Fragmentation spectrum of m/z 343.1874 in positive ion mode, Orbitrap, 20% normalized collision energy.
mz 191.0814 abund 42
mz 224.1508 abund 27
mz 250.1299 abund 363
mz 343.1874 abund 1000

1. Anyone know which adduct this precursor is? [M+H]+
2. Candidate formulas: C17H22N6O2 (-0.9 ppm), C19H25F3O2 (-1.6 ppm), C16H26N2O6 (+3.0 ppm), C11H28Cl2N8 (-3.7 ppm); 23 CHNOPSFCl formulas within 5 ppm
3. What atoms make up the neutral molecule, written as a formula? C17H22N6O2
4. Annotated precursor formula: C17H23N6O2+
5. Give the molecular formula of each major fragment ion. 250.1299 C11H16N5O2+
6. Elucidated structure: CN(C)c1nc(N2CCOCC2)ncc1NC(=O)Nc1ccccc1
